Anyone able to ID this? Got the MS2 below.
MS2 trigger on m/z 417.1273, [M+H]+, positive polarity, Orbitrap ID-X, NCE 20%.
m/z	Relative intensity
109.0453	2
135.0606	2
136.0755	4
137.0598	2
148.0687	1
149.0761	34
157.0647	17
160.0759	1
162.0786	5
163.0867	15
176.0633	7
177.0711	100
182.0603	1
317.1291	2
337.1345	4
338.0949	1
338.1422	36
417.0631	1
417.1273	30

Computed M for [M+H]+: 417.1273 - 1.0073 = 416.1200
Of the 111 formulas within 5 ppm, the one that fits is C21H21FN2O4S (-1.4 ppm, RDBE 12).
Fragment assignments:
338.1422 C20H19FN2O2+, loss of CH3O2S
337.1345 C20H18FN2O2+, loss of CH4O2S
163.0867 C9H11N2O+, loss of C12H11FO3S
162.0786 C9H10N2O+, loss of C12H12FO3S
149.0761 C10H10F+, loss of C11H12N2O4S
Putative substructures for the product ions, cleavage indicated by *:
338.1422 *c1ccc(Cc2noc(C3(Cc4ccccc4F)CC3)n2)cc1OC
337.1345 *c1ccc(Cc2noc(C3(Cc4ccccc4F)CC3)n2)cc1OC
149.0761 *C1(Cc2ccccc2F)CC1
Our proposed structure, COc1cc(Cc2noc(C3(Cc4ccccc4F)CC3)n2)ccc1S(C)(=O)=O, matches the formula C21H21FN2O4S.
